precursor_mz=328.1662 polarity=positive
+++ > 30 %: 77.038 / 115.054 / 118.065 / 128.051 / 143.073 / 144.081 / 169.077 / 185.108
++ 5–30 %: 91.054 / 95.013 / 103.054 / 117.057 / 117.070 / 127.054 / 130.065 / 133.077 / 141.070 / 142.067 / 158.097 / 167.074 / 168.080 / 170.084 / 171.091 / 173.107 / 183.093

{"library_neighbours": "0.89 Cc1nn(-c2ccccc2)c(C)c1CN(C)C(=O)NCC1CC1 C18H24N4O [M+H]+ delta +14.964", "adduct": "[M+H]+", "neutral_mass": "327.1583", "candidate_formulas": "C18H21N3O3 (+1.9 ppm), C14H25F3NO2P (+4.4 ppm), C13H22ClN7O (+4.5 ppm), C10H26ClN7OS (-5.8 ppm); 36 CHNOPSFCl formulas within 10 ppm", "formula": "C18H21N3O3", "fragments": "185.108 C12H13N2+, 173.107 C11H13N2+, 171.091 C11H11N2+, 170.084 C11H10N2+, 169.077 C11H9N2+, 168.080 C12H10N+, 167.074 C12H9N+, 77.038 C6H5+", "rdbe": "10", "smiles": "COC(=O)C1(C(=O)NCc2c(C)nn(-c3ccccc3)c2C)CC1", "instrument": "Bruker timsTOF Pro 2", "collision_energy": "60 eV", "ccs": "182.4"}
